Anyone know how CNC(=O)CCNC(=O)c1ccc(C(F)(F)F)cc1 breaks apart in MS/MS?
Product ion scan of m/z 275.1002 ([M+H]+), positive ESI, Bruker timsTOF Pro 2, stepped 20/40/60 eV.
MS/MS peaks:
TALL, >30%: 244.059 [C11H9F3NO2+] / 173.022 [C8H4F3O+] / 145.027 [C7H4F3+] | MEDIUM, 5-30%: 202.048 [C9H7F3NO+] / 190.048 [C8H7F3NO+] | SHORT, <5%: 86.061 [C4H8NO+]
Ion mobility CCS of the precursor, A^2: 159.0
